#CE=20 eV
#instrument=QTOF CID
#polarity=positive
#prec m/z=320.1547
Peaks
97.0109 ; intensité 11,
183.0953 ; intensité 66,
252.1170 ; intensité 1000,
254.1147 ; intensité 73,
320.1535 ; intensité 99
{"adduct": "[M+H]+", "formula": "C15H21N5OS", "precursor_ion": "C15H22N5OS+", "fragments": "252.1170 C12H18N3OS+; 183.0953 C9H15N2S+", "rdbe": "8", "smiles": "O=C(NCCn1ccnc1)N1CCN(Cc2ccsc2)CC1"}
